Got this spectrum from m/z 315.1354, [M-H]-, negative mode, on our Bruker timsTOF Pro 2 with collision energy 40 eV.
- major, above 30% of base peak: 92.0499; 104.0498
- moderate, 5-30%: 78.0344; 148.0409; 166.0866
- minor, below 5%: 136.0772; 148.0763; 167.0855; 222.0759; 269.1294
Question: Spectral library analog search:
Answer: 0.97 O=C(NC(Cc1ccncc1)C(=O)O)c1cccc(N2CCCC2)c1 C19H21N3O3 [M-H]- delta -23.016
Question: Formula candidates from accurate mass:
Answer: C17H20N2O4 (+1.2 ppm), C10H26ClN4O3P (-1.4 ppm), C15H25O5P (-4.1 ppm), C13H16N8O2 (+9.7 ppm); 46 CHNOPSFCl formulas within 10 ppm
Question: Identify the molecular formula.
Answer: C17H20N2O4
Question: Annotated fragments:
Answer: 166.0866 C9H12NO2-, 148.0409 C8H6NO2-, 104.0498 C7H6N-, 92.0499 C6H6N-, 78.0344 C5H4N-
Question: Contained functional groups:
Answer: carboxylic acid; amide; pyridine
Question: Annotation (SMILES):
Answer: C1CC2(C1)OCC1CC12C(=O)NC(Cc1ccncc1)C(=O)O
